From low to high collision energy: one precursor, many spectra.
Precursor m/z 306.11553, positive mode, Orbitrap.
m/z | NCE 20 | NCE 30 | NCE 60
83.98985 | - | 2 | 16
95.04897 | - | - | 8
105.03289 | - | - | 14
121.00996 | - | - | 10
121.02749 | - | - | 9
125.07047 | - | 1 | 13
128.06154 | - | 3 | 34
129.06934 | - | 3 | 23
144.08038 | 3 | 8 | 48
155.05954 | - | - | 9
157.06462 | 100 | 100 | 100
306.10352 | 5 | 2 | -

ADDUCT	[M+H]+
FRAGMENTS	157.06462 C11H9O+; 144.08038 C10H10N+; 129.06934 C10H9+; 128.06154 C10H8+; 83.98985 C3H2NS+
FORMULA	C16H19NO3S
SMILES	CSCCC(NCc1ccc(-c2ccccc2)o1)C(=O)O
